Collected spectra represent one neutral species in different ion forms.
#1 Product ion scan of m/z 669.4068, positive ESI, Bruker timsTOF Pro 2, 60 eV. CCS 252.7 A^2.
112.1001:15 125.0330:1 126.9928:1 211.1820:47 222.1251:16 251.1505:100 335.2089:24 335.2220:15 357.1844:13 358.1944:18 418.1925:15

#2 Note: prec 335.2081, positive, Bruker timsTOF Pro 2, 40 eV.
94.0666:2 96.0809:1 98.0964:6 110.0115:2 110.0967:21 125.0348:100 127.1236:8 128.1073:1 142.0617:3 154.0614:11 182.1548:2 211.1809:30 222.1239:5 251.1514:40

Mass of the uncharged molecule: 334.1998 from 669.4068 as [2M+H]+, 334.2008 from 335.2081 as [M+H]+.
MolecularFormula: C17H26N4O3
Annotated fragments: from the [M+H]+ precursor, 251.1514 C12H19N4O2+; 211.1809 C12H23N2O+; 154.0614 C6H8N3O2+; 125.0348 C5H5N2O2+; 110.0967 C7H12N+
Proposed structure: COc1cc(C(=O)N2CCC3(CCN(C(=O)CC(C)C)C3)C2)n[nH]1
